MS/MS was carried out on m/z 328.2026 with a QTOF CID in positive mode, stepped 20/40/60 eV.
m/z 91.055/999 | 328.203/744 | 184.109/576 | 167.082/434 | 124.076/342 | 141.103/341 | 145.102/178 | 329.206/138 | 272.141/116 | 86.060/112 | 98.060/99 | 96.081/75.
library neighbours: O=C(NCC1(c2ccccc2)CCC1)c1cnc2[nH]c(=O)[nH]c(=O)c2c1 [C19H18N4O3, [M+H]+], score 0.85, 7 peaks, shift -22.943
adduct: [M+H]+
neutral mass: 327.1947
formula: C19H25N3O2
fragments: 272.141 C15H18N3O2+, 184.109 C8H14N3O2+, 167.082 C8H11N2O2+, 145.102 C11H13+, 141.103 C7H13N2O+, 124.076 C7H10NO+, 91.055 C7H7+, 86.060 C4H8NO+
smiles: C1C(N2CCCC2=O)CN1C(=O)NC(CC1CC1)c1ccccc1
